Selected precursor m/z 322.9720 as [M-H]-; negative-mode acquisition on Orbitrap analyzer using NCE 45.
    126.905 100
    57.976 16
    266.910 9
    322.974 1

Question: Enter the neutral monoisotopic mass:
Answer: 323.9793
Question: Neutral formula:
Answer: C9H13IN2OS
Question: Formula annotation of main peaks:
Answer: 266.910 C5H4IN2OS-, 126.905 I-
Question: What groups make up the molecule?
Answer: thioether; pyrimidine
Question: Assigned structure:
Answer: CCCCSc1nc(=O)c(I)c(C)[nH]1
